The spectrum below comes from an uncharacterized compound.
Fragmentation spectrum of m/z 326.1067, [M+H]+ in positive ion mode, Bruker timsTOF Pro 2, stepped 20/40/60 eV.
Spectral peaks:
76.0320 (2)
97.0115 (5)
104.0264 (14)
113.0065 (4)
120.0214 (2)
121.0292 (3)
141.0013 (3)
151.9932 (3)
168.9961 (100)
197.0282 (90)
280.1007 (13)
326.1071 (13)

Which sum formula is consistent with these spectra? C15H19NO5S. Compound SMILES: CCS(=O)(=O)c1ccccc1C(=O)N1CCC(C)(C(=O)O)C1. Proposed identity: 1-[2-(ethanesulfonyl)benzoyl]-3-methylpyrrolidine-3-carboxylic acid.
